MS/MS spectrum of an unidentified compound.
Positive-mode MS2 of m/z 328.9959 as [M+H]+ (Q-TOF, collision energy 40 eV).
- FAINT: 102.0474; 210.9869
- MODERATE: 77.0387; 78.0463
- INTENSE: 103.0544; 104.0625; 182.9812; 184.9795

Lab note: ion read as [M+H]+, so M = 328.9959 - 1.0073 = 327.9886 Da.
Elemental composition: C12H13BrN2O2S, +1.6 ppm, RDBE 7.
The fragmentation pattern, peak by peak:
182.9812 C8H8Br+, loss of C4H6N2O2S
104.0625 C8H8+, loss of C4H6BrN2O2S
103.0544 C8H7+, loss of C4H7BrN2O2S
77.0387 C6H5+, loss of C6H9BrN2O2S; phenyl
Explained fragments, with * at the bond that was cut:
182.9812 *c1cc(C)c(Br)cc1C
104.0625 *c1cc(C)c(*)cc1C
103.0544 *c1cc(C)c(*)cc1C
Verdict: 1-(4-bromo-2,5-dimethylbenzenesulfonyl)-3-methyl-1H-pyrazole, formula C12H13BrN2O2S, SMILES c1(Br)cc(C)c(S(=O)(=O)n2ccc(C)n2)cc1C.
